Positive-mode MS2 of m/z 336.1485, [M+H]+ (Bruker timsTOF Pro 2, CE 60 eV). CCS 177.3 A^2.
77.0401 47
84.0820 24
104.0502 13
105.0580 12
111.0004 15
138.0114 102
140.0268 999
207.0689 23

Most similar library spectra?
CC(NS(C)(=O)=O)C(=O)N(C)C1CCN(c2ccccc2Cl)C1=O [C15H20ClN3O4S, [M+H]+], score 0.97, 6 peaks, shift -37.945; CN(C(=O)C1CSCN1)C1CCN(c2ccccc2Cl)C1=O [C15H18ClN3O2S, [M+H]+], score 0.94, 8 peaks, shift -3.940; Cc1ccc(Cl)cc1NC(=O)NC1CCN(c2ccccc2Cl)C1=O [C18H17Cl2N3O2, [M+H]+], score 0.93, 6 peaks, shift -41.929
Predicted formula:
C17H22ClN3O2
Interpreted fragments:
140.0268 C7H7ClN+, 138.0114 C7H5ClN+, 77.0401 C6H5+
Fragment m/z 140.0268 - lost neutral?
C10H16N2O2
Rings/DBs:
8
Which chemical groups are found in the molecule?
amide, lactam, primary amine, benzene ring, aryl chloride
What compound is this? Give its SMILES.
CN(C(=O)C1CCCC1N)C1CCN(c2ccccc2Cl)C1=O
